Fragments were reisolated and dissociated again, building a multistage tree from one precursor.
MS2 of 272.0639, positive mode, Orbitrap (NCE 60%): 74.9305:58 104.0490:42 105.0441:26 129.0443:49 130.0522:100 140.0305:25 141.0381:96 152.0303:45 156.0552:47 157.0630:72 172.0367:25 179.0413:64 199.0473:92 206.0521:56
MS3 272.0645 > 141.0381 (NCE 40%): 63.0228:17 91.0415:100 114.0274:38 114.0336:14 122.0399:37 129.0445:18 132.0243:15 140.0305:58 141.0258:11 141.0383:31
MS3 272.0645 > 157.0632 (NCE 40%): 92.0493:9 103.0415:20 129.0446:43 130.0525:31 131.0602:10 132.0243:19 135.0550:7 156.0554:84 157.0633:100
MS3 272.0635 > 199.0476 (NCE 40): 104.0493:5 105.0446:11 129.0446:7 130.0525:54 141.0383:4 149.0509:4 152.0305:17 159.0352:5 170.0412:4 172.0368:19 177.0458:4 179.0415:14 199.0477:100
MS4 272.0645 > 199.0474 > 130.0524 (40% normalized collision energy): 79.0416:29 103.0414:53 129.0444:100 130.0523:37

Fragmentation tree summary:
C11H9F3N3O2+ -(C2H2F3O2)-> C9H7N3+
{"adduct": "[M+H]+", "formula": "C11H8F3N3O2", "smiles": "O=C(O)c1cc2nc(C3CC3)cc(C(F)(F)F)n2n1"}
